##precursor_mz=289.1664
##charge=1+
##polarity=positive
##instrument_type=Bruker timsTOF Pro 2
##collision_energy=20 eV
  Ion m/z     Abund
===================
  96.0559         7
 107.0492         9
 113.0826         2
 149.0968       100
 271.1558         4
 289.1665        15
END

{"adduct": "[M+H]+", "formula": "C15H20N4O2", "name": "3-(4-hydroxyphenyl)-2,2-dimethyl-N-[1-(1H-1,2,4-triazol-3-yl)ethyl]propanamide", "smiles": "CC(NC(=O)C(C)(C)Cc1ccc(O)cc1)c1nc[nH]n1"}
